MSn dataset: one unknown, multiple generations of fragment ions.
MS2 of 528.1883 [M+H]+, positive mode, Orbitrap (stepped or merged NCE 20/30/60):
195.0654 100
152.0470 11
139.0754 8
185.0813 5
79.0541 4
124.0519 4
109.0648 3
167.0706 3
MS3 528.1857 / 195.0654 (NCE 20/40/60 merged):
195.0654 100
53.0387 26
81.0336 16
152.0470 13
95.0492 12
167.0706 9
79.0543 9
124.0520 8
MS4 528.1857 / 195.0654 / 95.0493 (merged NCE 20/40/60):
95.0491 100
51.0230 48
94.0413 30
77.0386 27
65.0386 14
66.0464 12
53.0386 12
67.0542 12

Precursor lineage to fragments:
C27H30NO10+, minus C17H19NO6 gives C10H11O4+
Question: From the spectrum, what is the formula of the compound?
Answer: C27H29NO10
Question: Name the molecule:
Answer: Pirozadil
Question: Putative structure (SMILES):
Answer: c1cc(COC(=O)c2cc(OC)c(OC)c(OC)c2)nc(COC(=O)c2cc(OC)c(OC)c(OC)c2)c1
